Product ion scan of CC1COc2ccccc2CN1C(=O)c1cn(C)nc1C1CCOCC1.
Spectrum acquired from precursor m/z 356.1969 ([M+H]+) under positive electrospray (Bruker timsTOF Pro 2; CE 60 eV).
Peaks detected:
m/z, Rel. Int.
149.0716, 400
147.0926, 1000
137.1078, 242
135.0920, 308
135.0564, 231
132.0689, 706
131.0608, 238
123.0559, 619
121.0764, 426
120.0816, 168
106.0658, 765
95.0613, 424
94.0659, 382
80.0502, 212
79.0548, 308
77.0395, 353
CCS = 178.7
